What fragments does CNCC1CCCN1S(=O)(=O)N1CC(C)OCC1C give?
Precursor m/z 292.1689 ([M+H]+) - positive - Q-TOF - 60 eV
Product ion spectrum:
68.0497 : 6 [C4H6N+]; 70.0653 : 100 [C4H8N+]; 82.0658 : 12 [C5H8N+]; 84.0813 : 16 [C5H10N+]; 98.0966 : 5 [C6H12N+]; 109.0761 : 9; 116.1072 : 9 [C6H14NO+].
